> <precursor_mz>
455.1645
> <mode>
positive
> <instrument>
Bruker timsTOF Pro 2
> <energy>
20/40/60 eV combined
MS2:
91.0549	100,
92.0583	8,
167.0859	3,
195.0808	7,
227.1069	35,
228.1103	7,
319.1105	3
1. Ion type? [M+H]+
2. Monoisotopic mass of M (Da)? 454.1562
3. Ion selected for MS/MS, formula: C24H27N2O5S+
4. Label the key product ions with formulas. 227.1069 C15H15O2+, 195.0808 C14H11O+, 91.0549 C7H7+
5. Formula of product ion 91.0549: C7H7+
6. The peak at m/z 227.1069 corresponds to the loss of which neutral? C9H12N2O3S
7. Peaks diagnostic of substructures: 91.0549 = benzyl/tropylium
8. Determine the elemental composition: C24H26N2O5S
9. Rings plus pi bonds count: 13
10. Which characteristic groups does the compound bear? amide; methoxy; aniline nitrogen; sulfonamide; benzene ring
11. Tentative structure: COc1cc(CN(C)C(=O)c2ccccc2NS(C)(=O)=O)ccc1OCc1ccccc1
